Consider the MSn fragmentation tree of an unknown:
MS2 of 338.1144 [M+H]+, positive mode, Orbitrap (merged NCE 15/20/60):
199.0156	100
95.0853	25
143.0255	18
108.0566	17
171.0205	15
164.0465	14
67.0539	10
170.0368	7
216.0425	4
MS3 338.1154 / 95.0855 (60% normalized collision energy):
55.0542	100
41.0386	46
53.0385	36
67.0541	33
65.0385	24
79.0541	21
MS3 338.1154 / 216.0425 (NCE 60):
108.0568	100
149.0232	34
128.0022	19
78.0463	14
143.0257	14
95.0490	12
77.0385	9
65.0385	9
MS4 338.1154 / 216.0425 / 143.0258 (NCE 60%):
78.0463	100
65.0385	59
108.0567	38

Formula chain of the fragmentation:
C17H21ClNO4+, minus C10H10ClNO4 gives C7H11+
C17H21ClNO4+, minus C8H10O gives C9H11ClNO3+, minus C2H3NO2 gives C7H8ClO+
- What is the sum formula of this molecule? C17H20ClNO4
- SMILES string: COc1ccc(C(NC(=O)CC2=CCCCC2)C(=O)O)cc1Cl
